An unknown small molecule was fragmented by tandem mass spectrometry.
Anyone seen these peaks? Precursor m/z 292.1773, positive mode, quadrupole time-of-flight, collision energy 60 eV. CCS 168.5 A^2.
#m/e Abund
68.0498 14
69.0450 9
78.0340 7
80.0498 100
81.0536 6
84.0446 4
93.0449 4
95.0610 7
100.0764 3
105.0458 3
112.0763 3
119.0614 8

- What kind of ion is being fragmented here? [M+H]+
- What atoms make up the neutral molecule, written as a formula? C14H21N5O2
- Give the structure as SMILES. COC1CC(c2ncc[nH]2)N(Cc2nc(C(C)C)no2)C1
